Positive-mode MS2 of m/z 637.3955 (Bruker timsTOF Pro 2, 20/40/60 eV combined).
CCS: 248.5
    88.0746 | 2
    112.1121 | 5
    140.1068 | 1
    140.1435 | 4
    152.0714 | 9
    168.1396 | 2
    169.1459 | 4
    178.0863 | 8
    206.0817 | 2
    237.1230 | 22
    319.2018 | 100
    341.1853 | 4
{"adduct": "[2M+H]+", "formula": "C18H26N2O3", "rdbe": "7", "smiles": "CNC(=O)c1ccc(OC(C)C(=O)N(C)C2CCCCC2)cc1"}
